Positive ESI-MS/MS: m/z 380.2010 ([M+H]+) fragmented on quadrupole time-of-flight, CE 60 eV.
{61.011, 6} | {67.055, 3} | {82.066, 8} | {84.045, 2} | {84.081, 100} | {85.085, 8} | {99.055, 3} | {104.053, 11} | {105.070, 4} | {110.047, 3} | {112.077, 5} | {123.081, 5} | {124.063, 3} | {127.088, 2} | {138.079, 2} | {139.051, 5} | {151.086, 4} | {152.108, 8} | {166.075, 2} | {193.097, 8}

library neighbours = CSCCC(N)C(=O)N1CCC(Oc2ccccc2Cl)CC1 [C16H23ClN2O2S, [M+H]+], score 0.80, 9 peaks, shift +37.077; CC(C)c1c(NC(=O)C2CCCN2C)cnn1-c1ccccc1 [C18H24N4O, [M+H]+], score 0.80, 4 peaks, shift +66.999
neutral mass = 379.1930
candidate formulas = C19H29N3O3S (+2.0 ppm), C15H29N3O8 (-4.6 ppm), C18H32Cl2FN3 (-5.3 ppm); 54 CHNOPSFCl formulas within 10 ppm
formula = C19H29N3O3S
smiles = CSCCC(NC(N)=O)C(=O)N1CCC(Oc2cc(C)ccc2C)CC1
